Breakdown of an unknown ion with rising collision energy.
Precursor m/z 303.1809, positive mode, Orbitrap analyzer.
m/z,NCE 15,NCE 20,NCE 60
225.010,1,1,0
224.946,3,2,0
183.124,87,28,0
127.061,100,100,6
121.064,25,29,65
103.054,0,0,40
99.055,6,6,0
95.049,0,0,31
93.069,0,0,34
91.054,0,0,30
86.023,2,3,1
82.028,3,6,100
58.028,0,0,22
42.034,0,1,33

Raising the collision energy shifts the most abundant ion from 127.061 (C4H7N4O+) to 82.028 (C4H4NO+).
{"adduct": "[M+H]+", "fragments": "183.124 C8H15N4O+; 127.061 C4H7N4O+; 121.064 C8H9O+; 103.054 C8H7+; 95.049 C6H7O+; 93.069 C7H9+; 91.054 C7H7+; 82.028 C4H4NO+", "formula": "C16H22N4O2", "smiles": "CC(c1cccc(O)c1)N(C)C(=O)c1cn(C(C)(C)C)nn1"}
